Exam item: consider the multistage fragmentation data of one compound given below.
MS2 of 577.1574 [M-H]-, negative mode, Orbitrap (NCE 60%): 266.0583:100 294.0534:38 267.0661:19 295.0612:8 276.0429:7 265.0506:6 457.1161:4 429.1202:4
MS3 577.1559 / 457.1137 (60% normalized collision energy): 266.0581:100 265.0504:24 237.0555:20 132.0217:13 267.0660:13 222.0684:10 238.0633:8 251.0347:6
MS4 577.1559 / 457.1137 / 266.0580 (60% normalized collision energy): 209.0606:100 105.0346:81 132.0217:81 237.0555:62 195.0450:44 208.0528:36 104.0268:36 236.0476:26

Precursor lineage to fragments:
C27H29O14-, minus C4H8O4 gives C23H21O10-, minus C7H11O6 gives C16H10O4-
Formula	C27H30O14
Smiles	O=c1c(-c2ccc(OC3OC(CO)C(O)C(O)C3O)cc2)coc2c(C3OC(CO)C(O)C(O)C3O)c(O)ccc12
